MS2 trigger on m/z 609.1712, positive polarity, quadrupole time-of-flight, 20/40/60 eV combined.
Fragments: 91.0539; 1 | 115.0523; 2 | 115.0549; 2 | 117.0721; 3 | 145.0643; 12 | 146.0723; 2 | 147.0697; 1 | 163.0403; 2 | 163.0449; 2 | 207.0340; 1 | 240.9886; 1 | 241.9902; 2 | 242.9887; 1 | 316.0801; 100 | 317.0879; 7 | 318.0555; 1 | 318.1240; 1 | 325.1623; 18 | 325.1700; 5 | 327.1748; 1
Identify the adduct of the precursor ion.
[2M+Na]+
Calc. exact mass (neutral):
293.0899
The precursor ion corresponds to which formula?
C28H30N2NaO12+
Assigned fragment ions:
316.0801 C14H15NNaO6+, 145.0643 C10H9O+
Interpret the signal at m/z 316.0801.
C14H15NNaO6+
What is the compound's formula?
C14H15NO6
Q: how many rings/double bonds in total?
8
Please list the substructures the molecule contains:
carboxylic acid, amide, benzene ring, morpholine
Proposed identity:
4-(2,3-dihydro-1,4-benzodioxine-6-carbonyl)morpholine-2-carboxylic acid
In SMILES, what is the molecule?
C1(C(=O)O)CN(C(=O)c2ccc3c(c2)OCCO3)CCO1
